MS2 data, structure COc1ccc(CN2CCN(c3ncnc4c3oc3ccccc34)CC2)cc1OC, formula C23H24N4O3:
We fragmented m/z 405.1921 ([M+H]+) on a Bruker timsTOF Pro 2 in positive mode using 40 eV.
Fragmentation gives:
137.0604 52
151.0760 100
162.0683 4
171.0559 30
185.0651 3
186.0666 4
192.1026 5
198.0671 21
199.0747 24
210.0668 4
211.0742 6
212.0825 25
225.0812 9
226.0982 8
227.1044 6
235.1441 4
253.1092 8
254.1156 9
389.1619 9
405.1929 68
CCS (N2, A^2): 204.7
